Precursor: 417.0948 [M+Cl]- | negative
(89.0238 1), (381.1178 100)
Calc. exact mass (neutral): 382.1253. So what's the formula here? C17H17F3N4O3. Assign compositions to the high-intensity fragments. 381.1178 C17H16F3N4O3-. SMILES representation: Cc1c(NC(=O)c2cc(C(F)(F)F)[nH]n2)cccc1C(=O)N1CCOCC1. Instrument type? Orbitrap ID-X. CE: NCE 15%.
